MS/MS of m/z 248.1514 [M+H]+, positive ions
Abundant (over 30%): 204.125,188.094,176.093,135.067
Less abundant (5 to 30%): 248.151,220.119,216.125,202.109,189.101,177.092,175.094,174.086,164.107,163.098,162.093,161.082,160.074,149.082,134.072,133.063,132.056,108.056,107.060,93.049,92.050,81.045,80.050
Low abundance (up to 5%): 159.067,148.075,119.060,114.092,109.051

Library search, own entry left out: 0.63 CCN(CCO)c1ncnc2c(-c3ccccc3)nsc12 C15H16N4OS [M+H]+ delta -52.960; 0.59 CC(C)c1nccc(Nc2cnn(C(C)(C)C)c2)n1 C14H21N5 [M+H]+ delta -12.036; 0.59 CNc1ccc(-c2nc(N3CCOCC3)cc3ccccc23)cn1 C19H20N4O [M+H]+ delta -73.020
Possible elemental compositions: C12H17N5O (+3.3 ppm), C10H22N3O2P (-3.4 ppm), C12H25NS2 (+5.2 ppm), C7H17F4N5 (+8.6 ppm), C11H21NO5 (+8.7 ppm); 7 CHNOPSFCl formulas within 10 ppm
Molecular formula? C12H17N5O
Annotated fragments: 220.119 C10H14N5O+; 216.125 C11H14N5+; 204.125 C10H14N5+; 202.109 C10H12N5+; 188.094 C9H10N5+; 176.093 C8H10N5+; 161.082 C8H9N4+; 159.067 C8H7N4+
Structural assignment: CCN(CCO)c1cc(C2CC2)nc2ncnn12
Which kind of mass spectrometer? Bruker timsTOF Pro 2
Collision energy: 40 eV
CCS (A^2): 156.8
